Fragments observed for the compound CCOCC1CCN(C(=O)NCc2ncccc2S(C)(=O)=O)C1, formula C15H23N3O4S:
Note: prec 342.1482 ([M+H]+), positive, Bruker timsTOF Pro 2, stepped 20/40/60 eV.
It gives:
peakList <- data.frame(mz = c(213.0336, 130.1233, 170.0276, 342.1490, 84.0815, 108.0449, 156.1027, 80.0501, 112.0763, 128.0716),
  intensity = c(1.00, 0.81, 0.71, 0.20, 0.14, 0.11, 0.09, 0.04, 0.04, 0.02))
